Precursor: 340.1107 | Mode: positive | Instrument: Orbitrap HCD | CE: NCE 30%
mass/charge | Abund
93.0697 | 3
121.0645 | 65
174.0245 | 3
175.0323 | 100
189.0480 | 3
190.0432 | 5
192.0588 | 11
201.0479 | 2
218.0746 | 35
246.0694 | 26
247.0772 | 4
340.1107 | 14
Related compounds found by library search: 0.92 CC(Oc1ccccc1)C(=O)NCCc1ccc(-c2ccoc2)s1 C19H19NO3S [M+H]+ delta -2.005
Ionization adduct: [M+H]+
Formulas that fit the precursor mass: C8H21ClF2N5O3P (-1.3 ppm), C18H17N3O2S (-2.1 ppm), C20H18ClNO2 (+2.4 ppm), C12H22ClN3O4S (+4.3 ppm); 39 CHNOPSFCl formulas within 5 ppm
Identify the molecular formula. C18H17N3O2S
What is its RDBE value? 12
Present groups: amide; benzene ring; thiophene
Can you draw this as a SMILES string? CC(Oc1ccccc1)C(=O)NCc1nccnc1-c1ccsc1
